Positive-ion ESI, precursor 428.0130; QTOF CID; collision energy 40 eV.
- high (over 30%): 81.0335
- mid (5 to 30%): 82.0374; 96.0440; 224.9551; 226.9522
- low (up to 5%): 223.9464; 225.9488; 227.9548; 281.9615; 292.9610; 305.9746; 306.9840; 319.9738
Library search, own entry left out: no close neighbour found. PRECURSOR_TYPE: [M+H]+. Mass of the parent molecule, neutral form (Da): 427.0055. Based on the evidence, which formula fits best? C20H14BrNO5. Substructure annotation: amide, benzene ring, furan, aryl bromide. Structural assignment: O=C(c1cc(=O)c2cc(Br)ccc2o1)N(Cc1ccco1)Cc1ccco1.
